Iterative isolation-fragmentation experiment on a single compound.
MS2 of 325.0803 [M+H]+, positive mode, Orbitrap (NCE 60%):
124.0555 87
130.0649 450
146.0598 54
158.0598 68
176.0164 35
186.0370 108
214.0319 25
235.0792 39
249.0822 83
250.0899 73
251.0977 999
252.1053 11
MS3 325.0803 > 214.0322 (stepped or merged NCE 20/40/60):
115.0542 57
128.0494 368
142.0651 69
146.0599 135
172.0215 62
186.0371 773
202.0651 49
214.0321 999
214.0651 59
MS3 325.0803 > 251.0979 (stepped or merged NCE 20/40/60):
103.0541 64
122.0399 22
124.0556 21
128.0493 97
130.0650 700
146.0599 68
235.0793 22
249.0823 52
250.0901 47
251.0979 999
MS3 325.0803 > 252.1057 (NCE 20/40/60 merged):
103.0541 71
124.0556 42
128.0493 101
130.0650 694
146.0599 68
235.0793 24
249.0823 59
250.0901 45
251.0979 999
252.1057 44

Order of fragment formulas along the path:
C18H14FN2OS+ -(C6H6FN)-> C12H8NOS+
C18H14FN2OS+ -(C2H2OS)-> C16H12FN2+
C18H14FN2OS+ -(C2HOS)-> C16H13FN2+
- Based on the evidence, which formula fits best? C18H13FN2OS
- Predicted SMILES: O=C1CSC(c2ccc3ccccc3n2)N1c1ccc(F)cc1
